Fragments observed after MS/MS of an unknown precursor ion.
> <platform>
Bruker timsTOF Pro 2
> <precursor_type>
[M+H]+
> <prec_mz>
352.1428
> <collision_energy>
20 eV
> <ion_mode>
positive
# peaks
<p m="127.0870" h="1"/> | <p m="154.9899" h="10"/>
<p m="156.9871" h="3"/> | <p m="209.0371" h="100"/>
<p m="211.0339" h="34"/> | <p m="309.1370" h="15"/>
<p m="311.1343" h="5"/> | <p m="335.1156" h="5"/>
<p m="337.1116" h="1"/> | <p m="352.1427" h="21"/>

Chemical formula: C17H22ClN3O3. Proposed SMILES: NC(=O)N1CCCN(C(=O)c2ccc(OC3CCC3)cc2Cl)CC1.
